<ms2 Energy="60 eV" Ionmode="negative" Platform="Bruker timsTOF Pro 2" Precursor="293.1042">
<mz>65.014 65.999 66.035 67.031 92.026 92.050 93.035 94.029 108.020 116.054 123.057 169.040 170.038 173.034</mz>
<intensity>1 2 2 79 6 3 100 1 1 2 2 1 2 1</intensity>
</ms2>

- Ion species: [M-H]-
- Which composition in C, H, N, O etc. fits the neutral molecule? C16H14N4O2
- What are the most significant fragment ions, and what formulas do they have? 93.035 C6H5O-, 92.026 C4H2N3-, 67.031 C3H3N2-
- Can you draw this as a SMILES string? O(c1ccccc1)c1cc(CNC(=O)c2cn[nH]c2)ccn1
